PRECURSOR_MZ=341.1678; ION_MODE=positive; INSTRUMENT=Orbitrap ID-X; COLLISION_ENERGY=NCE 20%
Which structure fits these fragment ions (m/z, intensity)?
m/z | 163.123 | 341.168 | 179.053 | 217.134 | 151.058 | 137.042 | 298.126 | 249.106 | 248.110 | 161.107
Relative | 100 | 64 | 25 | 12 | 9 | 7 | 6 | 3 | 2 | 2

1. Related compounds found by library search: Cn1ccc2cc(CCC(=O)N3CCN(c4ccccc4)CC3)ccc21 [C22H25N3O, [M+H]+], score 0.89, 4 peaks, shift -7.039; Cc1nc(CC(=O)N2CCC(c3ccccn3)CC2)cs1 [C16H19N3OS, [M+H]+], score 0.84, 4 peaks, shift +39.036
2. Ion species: [M+H]+
3. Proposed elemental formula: C20H24N2OS
4. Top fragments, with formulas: 298.126 C18H20NOS+, 217.134 C13H17N2O+, 179.053 C10H11OS+, 163.123 C10H15N2+, 151.058 C9H11S+, 137.042 C8H9S+
5. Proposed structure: c1cc(C)ccc1SCCC(=O)N1CCN(c2ccccc2)CC1
